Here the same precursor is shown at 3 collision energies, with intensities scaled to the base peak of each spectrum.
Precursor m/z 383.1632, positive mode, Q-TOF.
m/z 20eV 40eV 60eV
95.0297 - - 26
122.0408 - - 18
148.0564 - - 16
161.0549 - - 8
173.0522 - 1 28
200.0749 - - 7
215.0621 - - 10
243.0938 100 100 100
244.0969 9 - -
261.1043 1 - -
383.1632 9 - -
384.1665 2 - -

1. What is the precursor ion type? [M+H]+
2. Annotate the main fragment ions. 243.0938 C14H12FN2O+; 215.0621 C12H8FN2O+; 173.0522 C10H6FN2+; 95.0297 C6H4F+
3. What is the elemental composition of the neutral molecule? C19H19FN6O2
4. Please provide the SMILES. O=C(c1nn(-c2cccc(F)c2)c2c1CCCC2)N1CCn2c(n[nH]c2=O)C1
